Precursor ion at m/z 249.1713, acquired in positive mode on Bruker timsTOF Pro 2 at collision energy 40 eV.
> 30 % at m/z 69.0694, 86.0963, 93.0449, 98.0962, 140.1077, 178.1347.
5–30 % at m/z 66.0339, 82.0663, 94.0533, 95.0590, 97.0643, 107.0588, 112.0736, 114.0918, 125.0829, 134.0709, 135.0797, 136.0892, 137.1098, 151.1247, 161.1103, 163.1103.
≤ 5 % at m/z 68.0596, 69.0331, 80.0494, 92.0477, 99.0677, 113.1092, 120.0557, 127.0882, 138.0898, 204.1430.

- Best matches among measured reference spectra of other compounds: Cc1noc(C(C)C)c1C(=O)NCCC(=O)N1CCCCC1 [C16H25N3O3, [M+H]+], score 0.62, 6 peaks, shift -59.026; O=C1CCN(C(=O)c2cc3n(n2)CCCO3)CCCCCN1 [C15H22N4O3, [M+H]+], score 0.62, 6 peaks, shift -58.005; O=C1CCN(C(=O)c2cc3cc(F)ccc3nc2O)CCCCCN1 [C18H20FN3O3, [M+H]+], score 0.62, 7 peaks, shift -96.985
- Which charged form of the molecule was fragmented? [M+H]+
- Monoisotopic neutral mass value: 248.1637
- Write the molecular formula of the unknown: C13H20N4O
- Which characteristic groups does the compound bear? lactam; tertiary amine; piperazine; pyrimidine
- 2D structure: CCCC1(C)C(=O)NCCN1Cc1cncnc1
- What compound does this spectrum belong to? 3-methyl-3-propyl-4-[(pyrimidin-5-yl)methyl]piperazin-2-one
